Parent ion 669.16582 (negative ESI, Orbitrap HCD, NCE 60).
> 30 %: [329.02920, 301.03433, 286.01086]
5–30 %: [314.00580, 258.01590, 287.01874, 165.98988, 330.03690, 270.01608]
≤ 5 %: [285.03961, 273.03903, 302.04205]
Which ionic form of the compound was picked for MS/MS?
[M-H]-
Monoisotopic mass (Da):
670.1745
What's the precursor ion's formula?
C29H33O18-
What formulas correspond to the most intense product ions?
329.02920 C16H9O8-; 301.03433 C15H9O7-; 286.01086 C14H6O7-
Formula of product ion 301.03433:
C15H9O7-
How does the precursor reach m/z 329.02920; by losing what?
C13H24O10
Top-ranked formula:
C29H34O18
rdbe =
13
What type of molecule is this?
Phenylpropanoids and polyketides / Flavonoids
Which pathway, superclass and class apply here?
Shikimates and Phenylpropanoids / Flavonoids
Structural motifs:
phenol; alcohol; methoxy; glycoside; benzene ring
Best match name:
Limocitrin 3-O-sophoroside
Canonical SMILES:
COc1cc(-c2oc3c(OC)c(O)cc(O)c3c(=O)c2OC2OC(CO)C(O)C(O)C2OC2OC(CO)C(O)C(O)C2O)ccc1O
